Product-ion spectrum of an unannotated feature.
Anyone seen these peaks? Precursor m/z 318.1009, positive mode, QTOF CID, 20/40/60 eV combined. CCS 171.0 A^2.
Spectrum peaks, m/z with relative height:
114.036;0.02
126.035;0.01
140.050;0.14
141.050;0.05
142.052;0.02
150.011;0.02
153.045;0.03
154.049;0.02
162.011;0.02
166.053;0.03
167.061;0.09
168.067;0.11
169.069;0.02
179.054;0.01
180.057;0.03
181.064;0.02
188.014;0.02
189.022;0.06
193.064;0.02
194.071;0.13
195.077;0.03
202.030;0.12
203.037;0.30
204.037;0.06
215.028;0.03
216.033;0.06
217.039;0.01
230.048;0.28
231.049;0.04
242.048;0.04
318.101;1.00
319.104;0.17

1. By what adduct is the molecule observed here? [M+H]+
2. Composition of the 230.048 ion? C12H9ClN3+
3. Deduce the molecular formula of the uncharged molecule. C16H16ClN3O2
4. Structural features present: methoxy, aniline nitrogen, nitrile, benzene ring, pyridine, morpholine, aryl chloride
5. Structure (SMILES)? COCC1CN(c2c(C#N)cnc3c(Cl)cccc23)CCO1
6. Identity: 8-chloro-4-[2-(methoxymethyl)morpholin-4-yl]quinoline-3-carbonitrile
